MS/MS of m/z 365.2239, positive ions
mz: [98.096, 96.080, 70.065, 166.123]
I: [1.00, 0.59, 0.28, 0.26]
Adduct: [M+H]+
Neutral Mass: 364.2162
Formula: C20H29FN2O3
Precursor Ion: C20H30FN2O3+
Groups: amide; methoxy; tertiary amine; benzene ring; piperidine; aryl fluoride
Smiles: O=C(NC1CCN(CC2CCOC2)CC1)C(C)(OC)c1ccccc1F
Instrument: Orbitrap ID-X
Collision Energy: 45% (normalized)
